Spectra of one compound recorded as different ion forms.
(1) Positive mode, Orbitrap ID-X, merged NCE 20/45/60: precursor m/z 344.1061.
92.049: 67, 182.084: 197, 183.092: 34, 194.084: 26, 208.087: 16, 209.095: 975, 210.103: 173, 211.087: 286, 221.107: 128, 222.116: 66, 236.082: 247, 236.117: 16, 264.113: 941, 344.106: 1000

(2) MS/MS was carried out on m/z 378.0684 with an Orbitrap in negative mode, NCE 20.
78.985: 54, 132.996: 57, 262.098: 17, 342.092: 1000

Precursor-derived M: 343.0988 from 344.1061 as [M+H]+, 343.0990 from 378.0684 as [M+Cl]-.
Question: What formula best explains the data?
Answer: C17H17N3O3S
Question: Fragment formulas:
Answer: from the [M+Cl]- precursor, 342.092 C17H16N3O3S-, 132.996 C4H5O3S-, 78.985 CH3O2S-
Question: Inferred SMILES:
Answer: CS(=O)(=O)CCC(=O)Nc1ccc(-n2cnc3ccccc32)cc1
